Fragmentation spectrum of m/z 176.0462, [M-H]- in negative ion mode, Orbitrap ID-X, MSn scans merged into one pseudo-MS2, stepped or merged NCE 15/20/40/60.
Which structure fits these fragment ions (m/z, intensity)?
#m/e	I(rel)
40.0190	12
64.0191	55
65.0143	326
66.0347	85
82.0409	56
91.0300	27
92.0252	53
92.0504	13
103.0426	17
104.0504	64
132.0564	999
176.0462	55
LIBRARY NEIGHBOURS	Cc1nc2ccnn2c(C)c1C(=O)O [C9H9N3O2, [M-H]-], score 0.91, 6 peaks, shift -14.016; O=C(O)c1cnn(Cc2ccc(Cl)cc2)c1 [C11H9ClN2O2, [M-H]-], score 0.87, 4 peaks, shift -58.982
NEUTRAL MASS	177.0538
FORMULA	C8H7N3O2
FRAGMENTS	132.0564 C7H6N3-
NEUTRAL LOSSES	CO2 (carbon dioxide) to 132.0564
SMILES	Cc1c(C(=O)O)cnc2ccnn12
